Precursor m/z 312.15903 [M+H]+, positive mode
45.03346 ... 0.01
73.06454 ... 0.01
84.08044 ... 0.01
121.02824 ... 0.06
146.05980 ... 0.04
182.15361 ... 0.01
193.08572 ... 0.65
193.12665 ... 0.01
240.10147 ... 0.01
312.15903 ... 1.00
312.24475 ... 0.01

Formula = C19H21NO3
Rdbe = 10
Smiles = CCOCCOc1ccc(C(=O)N2CCc3ccccc32)cc1
Instrument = Orbitrap ID-X
Collision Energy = NCE 20
